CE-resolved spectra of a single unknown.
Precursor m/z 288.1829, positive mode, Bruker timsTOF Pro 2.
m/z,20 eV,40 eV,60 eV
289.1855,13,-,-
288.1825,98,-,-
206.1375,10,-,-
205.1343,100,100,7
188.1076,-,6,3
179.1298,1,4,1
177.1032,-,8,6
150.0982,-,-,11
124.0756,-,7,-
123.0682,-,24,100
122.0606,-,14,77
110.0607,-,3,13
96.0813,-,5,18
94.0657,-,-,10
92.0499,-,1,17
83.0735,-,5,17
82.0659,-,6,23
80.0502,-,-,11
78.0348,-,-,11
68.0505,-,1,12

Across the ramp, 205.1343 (C12H17N2O+) is the base peak at the low end and 123.0682 (C5H7N4+) at the high end.
{"adduct": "[M+H]+", "fragments": "205.1343 C12H17N2O+; 123.0682 C5H7N4+; 122.0606 C7H8NO+; 110.0607 C6H8NO+; 96.0813 C6H10N+; 94.0657 C6H8N+; 92.0499 C6H6N+; 83.0735 C5H9N+", "formula": "C15H21N5O", "smiles": "COc1ccnc(CN2CCCCC2c2n[nH]c(C)n2)c1"}
